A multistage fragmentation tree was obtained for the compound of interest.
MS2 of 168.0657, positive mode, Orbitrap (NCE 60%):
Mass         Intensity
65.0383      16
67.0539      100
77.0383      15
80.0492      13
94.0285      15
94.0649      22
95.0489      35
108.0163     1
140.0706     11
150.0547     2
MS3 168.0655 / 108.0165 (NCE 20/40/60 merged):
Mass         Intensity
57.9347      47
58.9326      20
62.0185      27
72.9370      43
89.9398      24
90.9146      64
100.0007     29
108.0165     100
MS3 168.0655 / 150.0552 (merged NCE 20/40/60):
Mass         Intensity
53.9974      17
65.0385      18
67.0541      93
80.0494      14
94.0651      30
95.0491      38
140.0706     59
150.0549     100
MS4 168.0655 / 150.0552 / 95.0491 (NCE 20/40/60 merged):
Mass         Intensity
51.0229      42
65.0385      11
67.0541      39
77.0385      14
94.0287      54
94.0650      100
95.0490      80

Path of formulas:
C8H10NO3+, minus H2O gives C8H8NO2+, minus C2HNO gives C6H7O+
Adduct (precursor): [M+H]+
Molecular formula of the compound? C8H9NO3
Resolved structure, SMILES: CCc1c[nH]c(=O)c(C(=O)O)c1
